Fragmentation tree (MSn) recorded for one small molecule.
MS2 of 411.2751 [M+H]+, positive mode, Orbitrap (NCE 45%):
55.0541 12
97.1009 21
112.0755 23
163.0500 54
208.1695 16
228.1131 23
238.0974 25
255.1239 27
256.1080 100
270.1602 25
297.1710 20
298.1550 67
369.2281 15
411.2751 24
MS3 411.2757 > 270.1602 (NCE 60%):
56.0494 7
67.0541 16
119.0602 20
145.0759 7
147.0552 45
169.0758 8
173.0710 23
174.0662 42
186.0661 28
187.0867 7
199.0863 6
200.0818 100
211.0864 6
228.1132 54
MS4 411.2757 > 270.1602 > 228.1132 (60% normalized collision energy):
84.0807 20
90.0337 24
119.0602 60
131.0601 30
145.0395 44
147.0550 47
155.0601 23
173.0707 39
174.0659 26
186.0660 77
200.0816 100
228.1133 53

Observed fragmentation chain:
C24H35N4O2+ -(C8H15NO)-> C16H20N3O+ -(C3H6)-> C13H14N3O+
Q: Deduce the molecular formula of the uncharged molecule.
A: C24H34N4O2
Q: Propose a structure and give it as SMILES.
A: CCCOc1nc2ccccc2nc1N1CCCC(C(=O)NC2CCCCC2C)C1
